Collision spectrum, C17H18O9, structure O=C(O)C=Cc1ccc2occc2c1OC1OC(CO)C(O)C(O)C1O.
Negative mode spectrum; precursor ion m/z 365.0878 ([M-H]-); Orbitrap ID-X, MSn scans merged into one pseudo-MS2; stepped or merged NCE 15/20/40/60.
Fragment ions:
159.0449 ... 1.00 / 203.0344 ... 0.17 / 130.0423 ... 0.11 / 103.0553 ... 0.08 / 55.0188 ... 0.06 / 102.0475 ... 0.05 / 131.0502 ... 0.03 / 59.0136 ... 0.02
